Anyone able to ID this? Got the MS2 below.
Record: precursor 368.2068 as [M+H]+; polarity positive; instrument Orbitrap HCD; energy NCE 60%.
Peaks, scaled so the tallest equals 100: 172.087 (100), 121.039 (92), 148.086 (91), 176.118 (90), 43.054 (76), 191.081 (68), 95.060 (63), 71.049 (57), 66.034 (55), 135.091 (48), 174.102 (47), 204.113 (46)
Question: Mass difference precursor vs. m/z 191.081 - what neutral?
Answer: C10H15N3
Question: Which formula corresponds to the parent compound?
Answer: C20H25N5O2
Question: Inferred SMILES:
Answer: CC(C)C(=O)Nc1cc(C(=O)Nc2cccnc2N2CCCCC2)ccn1
